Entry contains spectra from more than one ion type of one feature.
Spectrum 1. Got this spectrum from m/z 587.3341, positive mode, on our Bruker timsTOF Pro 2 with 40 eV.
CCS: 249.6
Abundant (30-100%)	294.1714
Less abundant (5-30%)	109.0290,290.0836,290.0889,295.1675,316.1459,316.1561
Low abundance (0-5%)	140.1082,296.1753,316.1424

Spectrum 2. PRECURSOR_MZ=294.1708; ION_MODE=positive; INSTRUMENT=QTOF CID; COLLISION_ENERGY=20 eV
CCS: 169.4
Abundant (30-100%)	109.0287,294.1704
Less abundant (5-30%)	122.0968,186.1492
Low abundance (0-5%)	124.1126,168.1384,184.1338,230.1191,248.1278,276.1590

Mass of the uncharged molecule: 293.1634 from 587.3341 as [2M+H]+; 293.1635 from 294.1708 as [M+H]+.
What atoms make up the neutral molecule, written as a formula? C16H23NO4. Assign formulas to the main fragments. from the [2M+H]+ precursor, 294.1714 C16H24NO4+; 140.1082 C8H14NO+; 109.0290 C6H5O2+. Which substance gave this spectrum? 3-ethoxy-7-(2-methylfuran-3-carbonyl)-7-azaspiro[3.5]nonan-1-ol. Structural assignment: c1(C)occc1C(=O)N1CCC2(CC1)C(O)CC2OCC.
